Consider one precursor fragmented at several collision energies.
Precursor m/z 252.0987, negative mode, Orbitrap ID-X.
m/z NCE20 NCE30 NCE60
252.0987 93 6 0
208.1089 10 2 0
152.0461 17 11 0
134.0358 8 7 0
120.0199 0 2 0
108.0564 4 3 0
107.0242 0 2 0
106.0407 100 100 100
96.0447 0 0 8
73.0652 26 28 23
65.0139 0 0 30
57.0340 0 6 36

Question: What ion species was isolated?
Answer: [M-H]-
Question: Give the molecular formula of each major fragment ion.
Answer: 208.1089 C10H14N3O2-, 152.0461 C6H6N3O2-, 106.0407 C5H4N3-, 73.0652 C4H9O-, 65.0139 C3HN2-, 57.0340 C3H5O-
Question: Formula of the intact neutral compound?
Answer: C11H15N3O4
Question: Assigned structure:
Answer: CC(C)(C)OC(=O)N1Cc2[nH]ncc2C1C(=O)O
Question: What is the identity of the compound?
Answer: (R)-5-(TERT-BUTOXYCARBONYL)-2,4,5,6-TETRAHYDROPYRROLO[3,4-C]PYRAZOLE-4-CARBOXYLIC ACID
